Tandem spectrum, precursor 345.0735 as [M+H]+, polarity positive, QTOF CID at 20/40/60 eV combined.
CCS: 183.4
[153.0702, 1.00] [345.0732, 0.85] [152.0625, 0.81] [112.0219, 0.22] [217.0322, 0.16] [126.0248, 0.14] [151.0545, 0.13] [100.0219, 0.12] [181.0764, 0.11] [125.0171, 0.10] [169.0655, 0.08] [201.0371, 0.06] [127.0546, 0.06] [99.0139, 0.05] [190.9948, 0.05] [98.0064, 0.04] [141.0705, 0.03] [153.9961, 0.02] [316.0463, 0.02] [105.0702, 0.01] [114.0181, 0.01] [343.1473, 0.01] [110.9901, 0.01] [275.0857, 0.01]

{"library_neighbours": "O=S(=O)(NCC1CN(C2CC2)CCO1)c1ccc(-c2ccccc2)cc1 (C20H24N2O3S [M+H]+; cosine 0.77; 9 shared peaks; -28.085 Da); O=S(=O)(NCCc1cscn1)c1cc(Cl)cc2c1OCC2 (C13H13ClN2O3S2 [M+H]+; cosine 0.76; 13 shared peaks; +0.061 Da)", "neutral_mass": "344.0653", "formula": "C17H16N2O2S2", "fragments": "217.0322 C12H9O2S+, 153.0702 C12H9+, 152.0625 C12H8+, 151.0545 C12H7+, 126.0248 C5H6N2S+, 125.0171 C5H5N2S+, 112.0219 C5H6NS+, 100.0219 C4H6NS+", "smiles": "O=S(=O)(NCCc1nccs1)c1ccc(-c2ccccc2)cc1", "name": "N-[2-(1,3-thiazol-2-yl)ethyl]-[1,1'-biphenyl]-4-sulfonamide"}
